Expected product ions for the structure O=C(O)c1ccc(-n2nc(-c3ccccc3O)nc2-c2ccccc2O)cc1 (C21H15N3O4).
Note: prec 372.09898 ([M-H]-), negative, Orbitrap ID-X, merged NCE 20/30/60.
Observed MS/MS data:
up to 5%: 93.03381 [C6H5O-]
5 to 30%: 133.04014, 252.07697 [C14H10N3O2-], 372.09772 [C21H14N3O4-]
over 30%: 118.02928, 328.10791 [C20H14N3O2-]
